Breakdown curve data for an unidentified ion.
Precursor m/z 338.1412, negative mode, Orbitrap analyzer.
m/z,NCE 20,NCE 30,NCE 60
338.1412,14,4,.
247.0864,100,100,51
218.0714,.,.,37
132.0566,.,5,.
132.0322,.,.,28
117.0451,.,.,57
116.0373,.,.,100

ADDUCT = [M-H]-
FRAGMENTS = 247.0864 C14H9N5-
FORMULA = C21H17N5
SMILES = c1ccc(Cn2c3ccccc3n3c(Nc4ccccc4)nnc23)cc1
